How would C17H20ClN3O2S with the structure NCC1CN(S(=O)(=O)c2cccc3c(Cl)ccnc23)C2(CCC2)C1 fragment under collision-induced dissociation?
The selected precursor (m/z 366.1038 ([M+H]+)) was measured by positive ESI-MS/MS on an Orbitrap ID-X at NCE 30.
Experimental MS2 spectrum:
<mass>366.103 254.999 243.983 242.999 225.973 124.112 123.104 122.096 107.085 95.073 81.070 79.054</mass>
<height>32 53 23 61 17 39 56 42 45 21 30 100</height>
